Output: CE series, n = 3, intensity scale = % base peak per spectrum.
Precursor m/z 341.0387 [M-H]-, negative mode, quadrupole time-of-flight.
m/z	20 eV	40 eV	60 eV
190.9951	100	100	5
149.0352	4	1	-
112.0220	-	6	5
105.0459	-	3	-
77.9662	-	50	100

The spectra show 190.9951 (C5H7N2O2S2-) as the strongest signal at low energy, with 77.9662 (NO2S-) taking its place at high energy.
What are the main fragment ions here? 190.9951 C5H7N2O2S2-, 77.9662 NO2S-. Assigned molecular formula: C12H14N4O4S2. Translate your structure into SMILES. CCc1ncc(S(=O)(=O)NC(Cc2ncccn2)C(=O)O)s1.
